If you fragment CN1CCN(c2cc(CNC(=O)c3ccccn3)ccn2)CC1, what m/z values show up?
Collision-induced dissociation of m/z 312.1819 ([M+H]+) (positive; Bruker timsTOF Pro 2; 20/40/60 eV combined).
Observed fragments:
peak_mz	134.084	148.088	149.096	176.083	202.099	237.115	255.125	312.183
INTENSITY	14	8	16	70	9	11	100	86
annotation	C8H10N2+	C8H10N3+	-	C9H10N3O+	C11H12N3O+	C14H13N4+	C14H15N4O+	C17H22N5O+
